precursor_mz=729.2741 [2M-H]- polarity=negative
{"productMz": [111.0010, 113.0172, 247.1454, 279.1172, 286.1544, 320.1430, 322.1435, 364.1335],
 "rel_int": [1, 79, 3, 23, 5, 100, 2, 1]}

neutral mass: 365.1409
formula: C17H23N3O4S
fragments: 113.0172 C4H5N2S-
smiles: O=C(O)c1csc(CNC(=O)C2CC(=O)N(C3CCCCCC3)C2)n1
instrument: Bruker timsTOF Pro 2
collision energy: 60 eV
ccs: 260.5
